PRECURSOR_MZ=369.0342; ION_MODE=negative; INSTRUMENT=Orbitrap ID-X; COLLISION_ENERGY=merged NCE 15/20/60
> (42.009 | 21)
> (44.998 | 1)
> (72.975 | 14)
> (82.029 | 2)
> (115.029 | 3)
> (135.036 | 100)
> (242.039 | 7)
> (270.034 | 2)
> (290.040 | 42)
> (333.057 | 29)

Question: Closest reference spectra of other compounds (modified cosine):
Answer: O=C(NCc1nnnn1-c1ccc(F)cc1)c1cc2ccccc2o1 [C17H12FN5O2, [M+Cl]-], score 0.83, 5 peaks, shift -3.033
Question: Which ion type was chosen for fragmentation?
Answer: [M+Cl]-
Question: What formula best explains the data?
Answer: C13H11FN6O2S
Question: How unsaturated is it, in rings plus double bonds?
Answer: 11
Question: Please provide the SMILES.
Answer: Cc1cc(NC(=O)CSc2nnnn2-c2ccccc2F)no1
